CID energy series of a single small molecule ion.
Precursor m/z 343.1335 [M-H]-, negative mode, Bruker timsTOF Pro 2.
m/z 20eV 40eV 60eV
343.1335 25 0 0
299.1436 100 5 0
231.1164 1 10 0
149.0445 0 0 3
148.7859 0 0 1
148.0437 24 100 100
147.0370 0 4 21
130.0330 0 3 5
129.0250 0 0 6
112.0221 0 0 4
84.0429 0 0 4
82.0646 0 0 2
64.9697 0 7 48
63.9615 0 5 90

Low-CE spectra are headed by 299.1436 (C14H23N2O3S-); high-CE spectra are headed by 148.0437 (C5H10NO2S-).
Which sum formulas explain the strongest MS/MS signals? 299.1436 C14H23N2O3S-; 231.1164 C10H19N2O2S-; 148.0437 C5H10NO2S-; 147.0370 C5H9NO2S-; 64.9697 HO2S-; 63.9615 O2S-
Identify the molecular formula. C15H24N2O5S
Please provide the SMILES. O=C(O)C1(C(=O)N2CCCC(S(=O)(=O)NC3CCCC3)C2)CC1
